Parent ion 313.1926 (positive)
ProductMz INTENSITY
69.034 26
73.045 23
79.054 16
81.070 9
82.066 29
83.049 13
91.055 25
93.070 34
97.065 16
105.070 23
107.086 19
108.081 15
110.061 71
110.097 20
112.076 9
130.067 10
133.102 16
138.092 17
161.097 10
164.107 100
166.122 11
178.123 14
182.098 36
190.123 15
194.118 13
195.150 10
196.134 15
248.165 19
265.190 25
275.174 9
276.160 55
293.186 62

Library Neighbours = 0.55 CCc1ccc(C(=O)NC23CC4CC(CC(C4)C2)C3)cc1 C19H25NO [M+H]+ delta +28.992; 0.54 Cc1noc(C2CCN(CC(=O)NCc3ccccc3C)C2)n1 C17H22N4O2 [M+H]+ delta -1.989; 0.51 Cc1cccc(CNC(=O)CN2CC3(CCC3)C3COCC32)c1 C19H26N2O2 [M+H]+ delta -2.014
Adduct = [M+H]+
Neutral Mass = 312.1849
Candidate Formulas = C16H25FN2O3 (+1.3 ppm), C14H27F3N2S (+2.0 ppm), C11H29ClN6S (-3.1 ppm), C16H25F5 (-7.4 ppm), C24H24 (-7.9 ppm); 26 CHNOPSFCl formulas within 10 ppm
Formula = C16H25FN2O3
Fragments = 293.186 C16H25N2O3+, 276.160 C16H22NO3+, 164.107 C10H14NO+
Rdbe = 5
Smiles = NC(=O)C1CCOC1CC1CCN(C(=O)C2(F)CCC2)CC1
Name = (2R,3R)-2-{[1-(1-fluorocyclobutanecarbonyl)piperidin-4-yl]methyl}oxolane-3-carboxamide
Instrument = Bruker timsTOF Pro 2
Collision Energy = 40 eV
Ccs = 166.5
